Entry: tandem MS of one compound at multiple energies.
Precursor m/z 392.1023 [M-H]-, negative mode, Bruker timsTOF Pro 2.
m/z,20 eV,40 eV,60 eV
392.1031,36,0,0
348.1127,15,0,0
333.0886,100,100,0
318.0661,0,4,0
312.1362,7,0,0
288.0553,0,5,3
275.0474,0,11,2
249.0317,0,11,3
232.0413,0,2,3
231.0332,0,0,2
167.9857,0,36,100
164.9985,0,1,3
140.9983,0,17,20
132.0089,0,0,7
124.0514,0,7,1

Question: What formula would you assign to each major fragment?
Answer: 348.1127 C17H19ClN3O3-, 167.9857 C7H3ClNO2-
Question: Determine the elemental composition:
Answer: C18H20ClN3O5
Question: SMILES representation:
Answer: Cc1cc(C(=O)Nc2ccc(OCC(=O)O)c(Cl)c2)n(C2CCOCC2)n1
